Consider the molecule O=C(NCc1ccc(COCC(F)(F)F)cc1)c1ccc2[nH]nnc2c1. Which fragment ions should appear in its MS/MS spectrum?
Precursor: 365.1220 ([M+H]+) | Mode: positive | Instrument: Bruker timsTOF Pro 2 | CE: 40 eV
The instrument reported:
| m/z | rel. int. | ion |
|---|---|---|
| 77.0397 | 4 | C3H6FO+ |
| 91.0549 | 4 |  |
| 93.0708 | 3 |  |
| 103.0552 | 16 |  |
| 105.0703 | 14 | C8H9+ |
| 118.0294 | 6 |  |
| 119.0497 | 12 |  |
| 121.0652 | 3 | C8H9O+ |
| 123.0615 | 7 |  |
| 146.0355 | 10 | C7H4N3O+ |
| 203.0686 | 100 | C10H10F3O+ |
Collision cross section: 255.8
